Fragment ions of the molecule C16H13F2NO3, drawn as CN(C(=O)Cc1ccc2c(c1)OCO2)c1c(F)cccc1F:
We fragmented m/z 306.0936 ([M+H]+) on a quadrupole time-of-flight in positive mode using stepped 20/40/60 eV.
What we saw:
ABUNDANT [above 30% of base peak]: 135.0446 / 144.0624 / 306.0942
LESS ABUNDANT [5-30%]: 77.0386 / 95.0295 / 105.0339 / 129.0389 / 142.0469 / 170.0420
LOW ABUNDANCE [below 5%]: 79.0542 / 155.0181
CCS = 164.2
